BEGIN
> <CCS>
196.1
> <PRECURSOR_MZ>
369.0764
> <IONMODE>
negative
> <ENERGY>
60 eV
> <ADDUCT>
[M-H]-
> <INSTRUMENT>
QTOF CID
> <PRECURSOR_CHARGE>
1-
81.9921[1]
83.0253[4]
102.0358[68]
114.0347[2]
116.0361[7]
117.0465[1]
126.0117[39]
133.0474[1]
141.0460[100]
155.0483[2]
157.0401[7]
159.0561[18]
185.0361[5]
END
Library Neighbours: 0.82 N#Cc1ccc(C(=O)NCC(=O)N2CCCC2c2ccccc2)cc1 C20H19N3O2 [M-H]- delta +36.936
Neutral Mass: 370.0833
Candidate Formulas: C18H15ClN4O3 (+1.1 ppm), C16H11FN6O4 (+3.0 ppm), C17H19ClO7 (+4.7 ppm); 160 CHNOPSFCl formulas within 10 ppm
Formula: C18H15ClN4O3
Precursor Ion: C18H14ClN4O3-
Rdbe: 13
Smiles: Cc1nnc(-c2ccc(C(=O)NCC(=O)Nc3ccc(Cl)cc3)cc2)o1
